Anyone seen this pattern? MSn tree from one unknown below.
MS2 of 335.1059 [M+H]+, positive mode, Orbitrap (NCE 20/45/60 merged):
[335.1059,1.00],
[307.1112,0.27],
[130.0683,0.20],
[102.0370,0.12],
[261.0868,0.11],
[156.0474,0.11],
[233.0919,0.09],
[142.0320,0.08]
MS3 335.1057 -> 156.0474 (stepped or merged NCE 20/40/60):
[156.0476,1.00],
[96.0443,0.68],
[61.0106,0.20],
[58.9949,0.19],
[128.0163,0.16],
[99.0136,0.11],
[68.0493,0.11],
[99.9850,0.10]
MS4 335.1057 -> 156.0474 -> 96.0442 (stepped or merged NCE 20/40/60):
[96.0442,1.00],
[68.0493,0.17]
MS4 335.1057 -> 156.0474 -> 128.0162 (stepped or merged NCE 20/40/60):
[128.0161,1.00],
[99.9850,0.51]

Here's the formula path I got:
C16H19N2O4S+ -(C9H9NO3)-> C7H10NOS+ -(C2H4S)-> C5H6NO+
C16H19N2O4S+ -(C9H9NO3)-> C7H10NOS+ -(C2H4)-> C5H6NOS+
State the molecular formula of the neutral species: C16H18N2O4S. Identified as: methyl 4-(2,5-dioxo-3-thiomorpholin-4-ylpyrrolidin-1-yl)benzoate. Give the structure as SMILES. COC(=O)c1ccc(N2C(=O)CC(N3CCSCC3)C2=O)cc1.
